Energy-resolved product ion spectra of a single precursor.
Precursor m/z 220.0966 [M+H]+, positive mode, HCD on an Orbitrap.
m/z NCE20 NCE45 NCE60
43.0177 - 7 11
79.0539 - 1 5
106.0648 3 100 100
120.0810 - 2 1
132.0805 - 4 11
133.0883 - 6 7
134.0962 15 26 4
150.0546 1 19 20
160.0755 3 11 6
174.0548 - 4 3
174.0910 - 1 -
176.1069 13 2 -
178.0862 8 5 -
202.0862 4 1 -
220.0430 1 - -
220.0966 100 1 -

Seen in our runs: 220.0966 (C12H14NO3+) tops the low-energy scan, 106.0648 (C7H8N+) tops the high-energy scan.
{"fragments": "176.1069 C11H14NO+, 160.0755 C10H10NO+, 150.0546 C8H8NO2+, 134.0962 C9H12N+, 132.0805 C9H10N+, 106.0648 C7H8N+, 43.0177 C2H3O+", "formula": "C12H13NO3", "smiles": "CC(=O)N1CCCc2cc(C(=O)O)ccc21"}
